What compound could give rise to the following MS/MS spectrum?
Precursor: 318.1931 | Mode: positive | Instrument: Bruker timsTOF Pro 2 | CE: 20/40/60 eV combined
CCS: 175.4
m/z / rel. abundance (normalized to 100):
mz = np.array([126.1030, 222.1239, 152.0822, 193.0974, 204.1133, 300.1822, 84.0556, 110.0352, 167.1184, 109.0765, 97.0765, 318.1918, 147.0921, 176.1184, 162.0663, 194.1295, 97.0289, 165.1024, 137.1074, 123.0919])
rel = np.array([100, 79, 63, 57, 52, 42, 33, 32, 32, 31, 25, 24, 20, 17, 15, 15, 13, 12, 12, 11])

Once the [M+H]+ adduct is accounted for, M = 318.1931 - 1.0073 = 317.1858 Da.
Even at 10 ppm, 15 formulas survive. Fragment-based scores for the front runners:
C13H24FN5O3 -1.6 ppm, 63%
C16H23N5O2 +2.0 ppm, 100%
C11H24ClN9 +4.7 ppm, 81%
m/z 300.1822 -> C16H22N5O+ (from C16H23N5O2); no match within C11H24ClN9.
The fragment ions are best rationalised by C16H23N5O2 (delta +2.0 ppm, RDBE 8).
Can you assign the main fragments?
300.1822 C16H22N5O+, loss of water (H2O)
222.1239 C11H16N3O2+, loss of C5H8N2
204.1133 C11H14N3O+, loss of C5H10N2O
193.0974 C10H13N2O2+, loss of C6H11N3
152.0822 C7H10N3O+, loss of C9H14N2O
126.1030 C6H12N3+, loss of C10H12N2O2
84.0556 C3H6N3+, loss of C13H18N2O2
These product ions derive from C1(C(=O)Nc2cc(C(C)C)n[nH]2)CCOC1c1cnn(C)c1C, molecular formula C16H23N5O2.
Record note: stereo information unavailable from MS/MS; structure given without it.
